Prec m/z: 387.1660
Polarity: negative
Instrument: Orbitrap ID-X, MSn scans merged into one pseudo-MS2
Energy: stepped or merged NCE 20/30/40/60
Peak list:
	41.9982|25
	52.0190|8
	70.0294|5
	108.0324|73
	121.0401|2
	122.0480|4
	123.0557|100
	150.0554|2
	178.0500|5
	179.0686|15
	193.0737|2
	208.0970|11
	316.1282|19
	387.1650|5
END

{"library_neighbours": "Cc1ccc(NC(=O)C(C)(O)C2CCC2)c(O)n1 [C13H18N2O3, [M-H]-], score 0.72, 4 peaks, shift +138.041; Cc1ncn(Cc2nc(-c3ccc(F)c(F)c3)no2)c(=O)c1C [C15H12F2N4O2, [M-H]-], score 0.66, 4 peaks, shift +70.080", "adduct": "[M-H]-", "neutral_mass": "388.1747", "formula": "C19H24N4O5", "precursor_ion": "C19H23N4O5-", "smiles": "CCNC(=O)Nc1ccc(OCC(=O)NCc2cc(OC)cc(OC)c2)nc1", "name": "N-[(3,5-DIMETHOXYPHENYL)METHYL]-2-({5-[(ETHYLCARBAMOYL)AMINO]PYRIDIN-2-YL}OXY)ACETAMIDE"}
